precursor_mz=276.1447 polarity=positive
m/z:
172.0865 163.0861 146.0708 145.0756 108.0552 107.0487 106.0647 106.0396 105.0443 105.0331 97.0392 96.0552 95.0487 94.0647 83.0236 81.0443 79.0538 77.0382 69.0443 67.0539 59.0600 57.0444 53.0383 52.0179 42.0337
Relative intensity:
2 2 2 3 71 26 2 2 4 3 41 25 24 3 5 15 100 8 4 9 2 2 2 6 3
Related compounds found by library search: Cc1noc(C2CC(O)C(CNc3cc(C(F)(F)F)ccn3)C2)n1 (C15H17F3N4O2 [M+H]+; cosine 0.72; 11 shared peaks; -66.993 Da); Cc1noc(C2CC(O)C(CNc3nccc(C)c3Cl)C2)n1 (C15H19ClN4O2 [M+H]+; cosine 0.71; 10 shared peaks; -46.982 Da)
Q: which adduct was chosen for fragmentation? [M+H]+
MolecularFormula: C13H17N5O2
Assign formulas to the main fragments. 108.0552 C5H6N3+, 97.0392 C4H5N2O+, 96.0552 C4H6N3+, 95.0487 C6H7O+, 81.0443 C4H5N2+, 79.0538 C6H7+, 77.0382 C6H5+, 67.0539 C5H7+
Structural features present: alcohol
Structure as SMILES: n1oc(C2CC(O)C(CNc3cnccn3)C2)nc1C
Which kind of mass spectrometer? Orbitrap ID-X
CE: NCE 60
